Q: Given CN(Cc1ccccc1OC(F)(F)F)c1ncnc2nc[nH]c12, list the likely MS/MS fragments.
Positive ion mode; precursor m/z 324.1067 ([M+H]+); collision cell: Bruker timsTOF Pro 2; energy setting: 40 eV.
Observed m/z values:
83.0291	0.05
109.0452	1.00
120.0436	0.04
121.0508	0.03 (C5H5N4+)
123.0669	0.03
148.0626	0.15
175.0374	0.29 (C8H6F3O+)
238.1095	0.02
324.1074	0.10 (C14H13F3N5O+)
Ion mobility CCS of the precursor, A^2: 162.2
